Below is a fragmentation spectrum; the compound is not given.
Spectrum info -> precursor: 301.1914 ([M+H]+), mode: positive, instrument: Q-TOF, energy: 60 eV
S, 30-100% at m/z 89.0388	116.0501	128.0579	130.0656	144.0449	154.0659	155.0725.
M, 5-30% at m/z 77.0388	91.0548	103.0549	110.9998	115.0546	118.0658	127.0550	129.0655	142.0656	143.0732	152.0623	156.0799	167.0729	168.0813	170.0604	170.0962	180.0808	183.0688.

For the [M+H]+ case the neutral comes to 301.1914 - 1.0073 = 300.1841 Da.
Got 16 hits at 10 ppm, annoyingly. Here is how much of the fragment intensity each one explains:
C9H26FN6O2P +0.8 ppm, 43%
C11H24N8S -1.1 ppm, 15%
C18H24N2O2 +1.2 ppm, 98%
C8H22F2N8O2 +2.5 ppm, 41%
C11H21FN8O +6.3 ppm, 49%
Note: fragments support C18H24N2O2 best. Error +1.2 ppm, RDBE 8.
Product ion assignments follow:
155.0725 C11H9N+, loss of C7H16NO2
154.0659 C11H8N+, loss of C7H17NO2
144.0449 C9H6NO+, loss of C9H19NO
130.0656 C9H8N+, loss of C9H17NO2
116.0501 C8H6N+, loss of C10H19NO2
Interpreted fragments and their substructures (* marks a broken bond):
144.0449 *C(=O)c1cc2ccccc2n1*
130.0656 *Cn1c(*)cc2ccccc21
116.0501 *c1cc2ccccc2n1*
Answer: C18H24N2O2, CCC(O)CCNC(=O)c1cc2ccccc2n1CC1CC1
